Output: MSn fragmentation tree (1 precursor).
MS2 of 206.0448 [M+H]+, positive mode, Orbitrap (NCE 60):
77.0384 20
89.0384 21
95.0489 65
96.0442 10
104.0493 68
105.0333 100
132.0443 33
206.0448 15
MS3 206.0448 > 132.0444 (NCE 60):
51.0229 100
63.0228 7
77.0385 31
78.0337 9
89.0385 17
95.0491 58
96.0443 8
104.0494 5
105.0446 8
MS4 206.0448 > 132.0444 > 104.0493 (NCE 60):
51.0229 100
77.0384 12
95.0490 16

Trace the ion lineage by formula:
C10H8NO4+ -(C2H2O3)-> C8H6NO+ -(CO)-> C7H6N+
- what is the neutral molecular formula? C10H7NO4
- Molecule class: Pyridines and derivatives
- What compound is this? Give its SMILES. O=C(O)c1ccc(-c2ccco2)[nH]c1=O
